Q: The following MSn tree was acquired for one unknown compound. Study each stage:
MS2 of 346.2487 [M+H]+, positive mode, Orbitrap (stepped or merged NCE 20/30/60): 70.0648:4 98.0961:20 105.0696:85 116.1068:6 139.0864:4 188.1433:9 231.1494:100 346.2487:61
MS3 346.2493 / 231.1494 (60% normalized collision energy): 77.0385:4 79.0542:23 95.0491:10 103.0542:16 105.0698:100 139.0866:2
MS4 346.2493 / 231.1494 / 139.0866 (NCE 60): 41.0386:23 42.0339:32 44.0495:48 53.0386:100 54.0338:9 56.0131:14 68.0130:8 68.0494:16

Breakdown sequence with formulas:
C20H32N3O2+, minus C6H13NO gives C14H19N2O+, minus C7H8 gives C7H11N2O+
What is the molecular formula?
C20H31N3O2
Give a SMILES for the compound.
CC1(O)CCCN(C(=O)NC2CCN(CCc3ccccc3)CC2)C1
